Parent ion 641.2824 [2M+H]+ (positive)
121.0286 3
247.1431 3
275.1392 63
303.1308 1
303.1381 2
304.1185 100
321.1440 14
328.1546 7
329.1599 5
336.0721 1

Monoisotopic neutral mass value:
320.1372
So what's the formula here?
C16H20N2O5
Major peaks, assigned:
321.1440 C16H21N2O5+, 304.1185 C16H18NO5+, 275.1392 C15H19N2O3+
How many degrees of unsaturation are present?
8
Top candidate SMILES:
CC1CCCN(C(=O)COc2ccc(C(N)=O)cc2)C1C(=O)O
Which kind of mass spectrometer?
Bruker timsTOF Pro 2
Energy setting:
40 eV
CCS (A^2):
235.3
